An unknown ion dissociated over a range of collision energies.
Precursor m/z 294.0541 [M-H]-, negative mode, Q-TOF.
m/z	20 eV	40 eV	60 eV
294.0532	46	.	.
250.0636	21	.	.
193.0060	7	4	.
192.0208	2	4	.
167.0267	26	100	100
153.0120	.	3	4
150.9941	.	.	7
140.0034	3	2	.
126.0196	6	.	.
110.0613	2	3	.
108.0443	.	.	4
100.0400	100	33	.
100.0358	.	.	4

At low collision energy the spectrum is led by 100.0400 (C4H6NO2-); at high energy, 167.0267 (C9H8ClO-) takes over.
Proposed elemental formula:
C14H14ClNO4
What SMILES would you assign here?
c1(Cl)ccc2c(c1)CC(C(=O)NC1(C(=O)O)CC1)CO2
